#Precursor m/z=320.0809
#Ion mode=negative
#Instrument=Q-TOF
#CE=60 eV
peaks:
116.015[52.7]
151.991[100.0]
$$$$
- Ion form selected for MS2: [M-H]-
- Candidate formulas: C15H16ClN3O3 (+0.5 ppm), C10H17Cl2N7O (+3.2 ppm), C11H17F2N5S2 (-3.6 ppm), C11H12ClN9O (+8.9 ppm); 65 CHNOPSFCl formulas within 10 ppm
- Anyone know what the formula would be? C15H16ClN3O3
- Annotate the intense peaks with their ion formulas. 151.991 C7H3ClNO-, 116.015 C7H2NO-
- What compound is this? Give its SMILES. C(=O)(COc1ccc(C#N)cc1Cl)NC1CCCCNC1=O
- Compound: 2-(2-chloro-4-cyanophenoxy)-N-(2-oxoazepan-3-yl)acetamide
